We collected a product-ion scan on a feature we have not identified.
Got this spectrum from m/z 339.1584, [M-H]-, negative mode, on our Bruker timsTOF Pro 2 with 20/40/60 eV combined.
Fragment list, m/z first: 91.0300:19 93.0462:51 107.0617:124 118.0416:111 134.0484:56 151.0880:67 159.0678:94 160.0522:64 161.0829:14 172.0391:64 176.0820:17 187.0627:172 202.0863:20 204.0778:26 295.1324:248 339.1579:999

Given [M-H]-, one obtains M = 339.1584 + 1.0073 = 340.1657 Da.
49 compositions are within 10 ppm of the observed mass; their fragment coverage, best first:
C14H21FN6O3 -0.7 ppm, 100%
C15H25N4O3P -2.2 ppm, 100%
C17H20N6O2 +2.7 ppm, 100%
C12H21ClN10 +5.2 ppm, 100%
C14H24N6O2S -7.3 ppm, 100%
Fragment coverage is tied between C17H20N6O2 and C12H21ClN10; the assignment is C17H20N6O2 (+2.7 ppm, RDBE 11).
Assigned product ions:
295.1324 C15H15N6O-, loss of C2H4O
187.0627 C9H7N4O-, loss of C8H12N2O
160.0522 C8H6N3O-, loss of C9H13N3O
159.0678 C8H7N4-, loss of C9H12N2O2
151.0880 C8H11N2O-, loss of C9H8N4O
118.0416 C6H4N3-, loss of C11H15N3O2
107.0617 C6H7N2-, loss of C11H12N4O2
93.0462 C5H5N2-, loss of C12H14N4O2
Interpreted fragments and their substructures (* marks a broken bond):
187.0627 *C(=O)N(C)Cc1nnc2ccccn12
159.0678 *N(C)Cc1nnc2ccccn12
151.0880 *c1n[nH]c2c1CC(C)OC2C
118.0416 *c1nnc2ccccn12
Answer: C17H20N6O2, CC1Cc2c(C(=O)N(C)Cc3nnc4ccccn34)n[nH]c2C(C)O1
Chiral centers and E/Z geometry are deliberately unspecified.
